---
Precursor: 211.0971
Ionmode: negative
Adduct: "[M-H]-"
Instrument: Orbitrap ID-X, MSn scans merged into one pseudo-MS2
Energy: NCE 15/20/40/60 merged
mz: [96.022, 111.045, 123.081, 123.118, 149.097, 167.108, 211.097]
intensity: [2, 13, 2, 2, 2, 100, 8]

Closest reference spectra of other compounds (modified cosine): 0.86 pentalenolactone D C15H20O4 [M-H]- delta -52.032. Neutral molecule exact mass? 212.1049. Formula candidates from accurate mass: C9H18F2OS (-1.3 ppm), C11H16O4 (-2.3 ppm), C12H17FS (+4.1 ppm); 5 CHNOPSFCl formulas within 5 ppm. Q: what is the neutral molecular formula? C11H16O4. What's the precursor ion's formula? C11H15O4-. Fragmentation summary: 167.108 C10H15O2-; 111.045 C6H7O2-. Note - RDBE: 4. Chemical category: Lipids and lipid-like molecules > Fatty Acyls > Fatty acids and conjugates. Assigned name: (2E,4E)-3,5,7-Trimethylocta-2,4-dienedioic acid. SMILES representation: CC(=CC(=O)O)C=C(C)CC(C)C(=O)O.
